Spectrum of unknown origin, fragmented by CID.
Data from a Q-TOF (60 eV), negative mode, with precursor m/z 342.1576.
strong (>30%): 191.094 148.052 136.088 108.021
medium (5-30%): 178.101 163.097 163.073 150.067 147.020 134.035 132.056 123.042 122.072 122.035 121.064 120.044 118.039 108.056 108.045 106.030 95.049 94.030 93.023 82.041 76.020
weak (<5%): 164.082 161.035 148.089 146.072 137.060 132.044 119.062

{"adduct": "[M-H]-", "formula": "C17H21N5O3", "smiles": "C1CCN(C(=O)c2ccc(OC)nc2)CC1c1n[nH]cc1NC(C)=O", "name": "N-{3-[1-(6-methoxypyridine-3-carbonyl)piperidin-3-yl]-1H-pyrazol-4-yl}acetamide"}
